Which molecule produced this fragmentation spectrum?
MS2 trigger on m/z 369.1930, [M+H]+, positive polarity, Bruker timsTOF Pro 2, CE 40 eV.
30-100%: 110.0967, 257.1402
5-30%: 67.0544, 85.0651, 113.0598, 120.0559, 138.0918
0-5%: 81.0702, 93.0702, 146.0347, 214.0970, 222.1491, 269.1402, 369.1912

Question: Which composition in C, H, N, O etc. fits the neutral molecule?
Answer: C20H24N4O3
Question: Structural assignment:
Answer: O=C(C1CCCOC1)N1CC2CCCC2(c2nc(-c3cccnc3)no2)C1
Question: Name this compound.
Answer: 3-{5-[(3aS,6aS)-2-(oxane-3-carbonyl)-octahydrocyclopenta[c]pyrrol-3a-yl]-1,2,4-oxadiazol-3-yl}pyridine
